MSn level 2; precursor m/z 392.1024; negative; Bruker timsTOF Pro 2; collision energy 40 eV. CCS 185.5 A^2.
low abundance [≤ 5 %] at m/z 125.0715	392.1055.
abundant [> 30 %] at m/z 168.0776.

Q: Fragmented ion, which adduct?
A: [M-H]-
Q: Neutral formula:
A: C18H20ClN3O5
Q: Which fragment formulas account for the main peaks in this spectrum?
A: 168.0776 C7H10N3O2-
Q: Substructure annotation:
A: amide, imide, urea, benzene ring, piperidine, aryl chloride
Q: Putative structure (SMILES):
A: O=C1NC(=O)C2(CCN(C(=O)Cc3cc(Cl)c4c(c3)OCCCO4)CC2)N1
